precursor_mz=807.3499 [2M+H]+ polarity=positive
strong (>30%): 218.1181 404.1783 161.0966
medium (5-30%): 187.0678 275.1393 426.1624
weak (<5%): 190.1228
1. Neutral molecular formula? C21H23F2N3O3
2. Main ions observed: 404.1783 C21H24F2N3O3+; 275.1393 C15H19N2O3+; 218.1181 C13H16NO2+; 187.0678 C8H9F2N2O+; 161.0966 C11H13O+
3. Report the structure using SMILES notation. CC(C)(C)c1ccc(C(=O)NCC(=O)NCC(=O)Nc2ccc(F)c(F)c2)cc1
4. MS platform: Bruker timsTOF Pro 2
5. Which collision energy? stepped 20/40/60 eV
6. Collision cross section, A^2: 279.1
